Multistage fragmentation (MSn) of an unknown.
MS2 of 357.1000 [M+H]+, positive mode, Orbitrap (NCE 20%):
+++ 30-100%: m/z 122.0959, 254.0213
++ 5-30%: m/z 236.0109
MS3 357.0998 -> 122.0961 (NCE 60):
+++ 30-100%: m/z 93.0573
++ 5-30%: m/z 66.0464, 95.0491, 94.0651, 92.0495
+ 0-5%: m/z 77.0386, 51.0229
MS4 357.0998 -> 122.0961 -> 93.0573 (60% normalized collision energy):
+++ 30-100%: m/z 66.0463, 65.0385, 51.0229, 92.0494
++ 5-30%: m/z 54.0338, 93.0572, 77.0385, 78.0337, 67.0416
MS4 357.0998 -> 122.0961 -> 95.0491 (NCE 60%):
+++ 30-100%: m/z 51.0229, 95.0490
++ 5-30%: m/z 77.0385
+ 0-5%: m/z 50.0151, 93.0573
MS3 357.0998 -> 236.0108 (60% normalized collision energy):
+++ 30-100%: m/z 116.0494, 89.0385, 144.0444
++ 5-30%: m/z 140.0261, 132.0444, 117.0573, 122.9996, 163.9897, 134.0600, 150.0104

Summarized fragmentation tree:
C19H18ClN2O3+ -(C11H6ClNO3)-> C8H12N+ -(C2H5)-> C6H7N+
C19H18ClN2O3+ -(C8H11N)-> C11H7ClNO3+
1. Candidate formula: C19H17ClN2O3
2. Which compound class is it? Benzenoids > Benzene and substituted derivatives > Anilides
3. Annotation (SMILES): c1cccc(N(CC)C(=O)c2c(O)c3c(Cl)cccc3n(C)c2=O)c1
4. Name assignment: Laquinimod
